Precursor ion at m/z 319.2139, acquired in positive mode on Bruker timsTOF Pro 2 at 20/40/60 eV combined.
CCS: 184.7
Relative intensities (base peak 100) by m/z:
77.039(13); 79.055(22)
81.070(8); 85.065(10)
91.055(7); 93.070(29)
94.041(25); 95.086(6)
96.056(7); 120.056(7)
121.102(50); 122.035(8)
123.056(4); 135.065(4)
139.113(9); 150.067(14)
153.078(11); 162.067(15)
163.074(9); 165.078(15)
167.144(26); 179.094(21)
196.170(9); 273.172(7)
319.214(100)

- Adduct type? [M+H]+
- Assigned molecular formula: C17H26N4O2
- Proposed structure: CCOC1CC(N(C)C(=O)c2nccnc2N)C12CCCCC2
- Library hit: 3-amino-N-{3-ethoxyspiro[3.5]nonan-1-yl}-N-methylpyrazine-2-carboxamide
